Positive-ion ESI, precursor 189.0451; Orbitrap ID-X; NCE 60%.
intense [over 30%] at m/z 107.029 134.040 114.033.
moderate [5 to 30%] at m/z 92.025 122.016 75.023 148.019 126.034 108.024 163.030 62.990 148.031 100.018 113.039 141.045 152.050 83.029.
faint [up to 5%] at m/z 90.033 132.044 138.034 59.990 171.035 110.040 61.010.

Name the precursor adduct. [M+H-H2O]+
Write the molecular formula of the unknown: C10H7FN2O2
Detected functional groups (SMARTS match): carboxylic acid; benzene ring; pyrazole; aryl fluoride
Structure, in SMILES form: O=C(O)c1c(F)cccc1-n1cccn1
Which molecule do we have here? 2-fluoro-6-(1H-pyrazol-1-yl)benzoic acid
